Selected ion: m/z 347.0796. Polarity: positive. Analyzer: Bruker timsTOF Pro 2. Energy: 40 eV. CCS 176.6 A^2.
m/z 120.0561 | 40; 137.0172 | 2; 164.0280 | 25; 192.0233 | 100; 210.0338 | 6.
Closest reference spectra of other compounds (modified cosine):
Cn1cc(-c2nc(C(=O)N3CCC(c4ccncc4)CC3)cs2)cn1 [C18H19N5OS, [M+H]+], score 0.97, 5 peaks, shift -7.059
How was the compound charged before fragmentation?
[M+H]+
If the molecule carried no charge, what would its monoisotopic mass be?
346.0711
Molecular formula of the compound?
C13H13F3N4O2S
Fragment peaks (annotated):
164.0280 C7H6N3S+
What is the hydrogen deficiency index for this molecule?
8
Predicted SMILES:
COC1(C(F)(F)F)CN(C(=O)c2csc(-c3cnn(C)c3)n2)C1
